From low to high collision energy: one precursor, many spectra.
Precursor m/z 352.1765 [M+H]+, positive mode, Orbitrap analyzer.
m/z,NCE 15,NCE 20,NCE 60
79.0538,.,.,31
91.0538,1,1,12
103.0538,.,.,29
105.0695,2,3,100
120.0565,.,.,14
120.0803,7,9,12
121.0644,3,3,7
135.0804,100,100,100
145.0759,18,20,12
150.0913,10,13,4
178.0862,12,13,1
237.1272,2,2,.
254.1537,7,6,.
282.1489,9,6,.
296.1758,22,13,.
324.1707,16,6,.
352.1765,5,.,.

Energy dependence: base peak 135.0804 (C9H11O+) at low CE -> 105.0695 (C8H9+) at high CE.
{"fragments": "178.0862 C10H12NO2+; 150.0913 C9H12NO+; 135.0804 C9H11O+; 120.0803 C8H10N+; 105.0695 C8H9+; 103.0538 C8H7+; 91.0538 C7H7+; 79.0538 C6H7+", "formula": "C19H21N5O2", "smiles": "COc1ccc(CCNC(=O)C(Cc2ccccc2)n2cnnn2)cc1"}
